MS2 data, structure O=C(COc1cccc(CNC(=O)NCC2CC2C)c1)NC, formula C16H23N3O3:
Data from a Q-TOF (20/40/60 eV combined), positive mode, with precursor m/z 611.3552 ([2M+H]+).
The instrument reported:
306.182;100 C16H24N3O3+
238.119;5 C11H16N3O3+
221.093;12 C11H13N2O3+
195.113;33 C10H15N2O2+
178.087;85 C10H12NO2+
162.103;3
121.065;11 C8H9O+
86.096;9 C5H12N+
